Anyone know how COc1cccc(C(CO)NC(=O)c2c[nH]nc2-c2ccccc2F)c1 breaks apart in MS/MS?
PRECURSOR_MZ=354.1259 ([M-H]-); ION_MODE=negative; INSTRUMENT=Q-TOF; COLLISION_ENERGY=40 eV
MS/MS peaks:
large:
161.052 [C9H6FN2-]
medium:
160.033 168.033 [C10H4N2O-] 183.044 271.075 289.086 301.087 316.109 [C19H14N3O2-]
CCS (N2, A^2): 182.3
